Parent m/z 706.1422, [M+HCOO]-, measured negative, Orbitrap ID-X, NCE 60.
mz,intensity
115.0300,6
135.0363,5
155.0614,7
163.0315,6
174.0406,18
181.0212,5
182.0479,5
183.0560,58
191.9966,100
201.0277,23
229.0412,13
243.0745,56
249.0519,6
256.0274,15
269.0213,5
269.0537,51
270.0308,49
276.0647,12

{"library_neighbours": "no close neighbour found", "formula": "C32H23ClF3N7O4", "fragments": "191.9966 C8H3ClN3O-, 183.0560 C11H7N2O-, 155.0614 C10H7N2-", "smiles": "O=C(Nc1cccc(-c2nc(-c3ccc(NC(=O)c4cccnc4)cc3Cl)no2)c1)Nc1ccc(NC(=O)C2CC2)c(C(F)(F)F)c1", "name": "EGFR-IN-8"}
